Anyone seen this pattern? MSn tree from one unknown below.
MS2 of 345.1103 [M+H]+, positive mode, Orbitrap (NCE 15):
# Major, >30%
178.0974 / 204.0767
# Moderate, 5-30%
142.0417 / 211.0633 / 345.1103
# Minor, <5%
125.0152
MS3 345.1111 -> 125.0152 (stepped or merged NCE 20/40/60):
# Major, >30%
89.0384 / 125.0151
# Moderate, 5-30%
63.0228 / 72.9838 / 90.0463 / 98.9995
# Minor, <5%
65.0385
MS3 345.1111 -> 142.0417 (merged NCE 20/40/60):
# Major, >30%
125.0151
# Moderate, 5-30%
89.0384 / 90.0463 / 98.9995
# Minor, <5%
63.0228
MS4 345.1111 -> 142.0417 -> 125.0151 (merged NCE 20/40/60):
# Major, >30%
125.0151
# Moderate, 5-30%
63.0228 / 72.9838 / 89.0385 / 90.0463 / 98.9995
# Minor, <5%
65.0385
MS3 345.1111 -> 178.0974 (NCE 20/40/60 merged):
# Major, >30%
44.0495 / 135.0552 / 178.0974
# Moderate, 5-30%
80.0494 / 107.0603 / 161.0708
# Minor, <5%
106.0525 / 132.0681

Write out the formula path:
C17H18ClN4O2+ -(C10H12N4O2)-> C7H6Cl+
C17H18ClN4O2+ -(C10H9N3O2)-> C7H9ClN+ -(H3N)-> C7H6Cl+
C17H18ClN4O2+ -(C8H6ClNO)-> C9H12N3O+
1. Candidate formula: C17H17ClN4O2
2. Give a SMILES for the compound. O=C(NCCn1cc(-c2ccoc2)cn1)NCc1ccc(Cl)cc1
